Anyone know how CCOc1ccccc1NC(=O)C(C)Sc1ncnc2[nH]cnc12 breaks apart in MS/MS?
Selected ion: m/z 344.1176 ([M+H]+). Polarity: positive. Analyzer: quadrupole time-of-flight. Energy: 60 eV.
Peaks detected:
179.039 100
153.023 94
145.051 16
126.012 11
121.051 41
119.036 61
118.040 16
94.040 9
